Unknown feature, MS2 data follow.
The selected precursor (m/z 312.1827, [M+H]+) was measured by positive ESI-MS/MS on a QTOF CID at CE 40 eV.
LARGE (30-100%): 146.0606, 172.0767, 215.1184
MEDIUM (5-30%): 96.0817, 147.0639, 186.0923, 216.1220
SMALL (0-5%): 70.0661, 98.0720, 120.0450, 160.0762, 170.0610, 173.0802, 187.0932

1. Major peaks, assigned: 215.1184 C13H15N2O+; 186.0923 C12H12NO+; 172.0767 C11H10NO+; 146.0606 C9H8NO+; 96.0817 C6H10N+
2. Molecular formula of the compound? C17H21N5O
3. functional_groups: tertiary amine; benzene ring; piperidine
4. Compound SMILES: CCn1ncnc1CN1CCCC(c2nc3ccccc3o2)C1
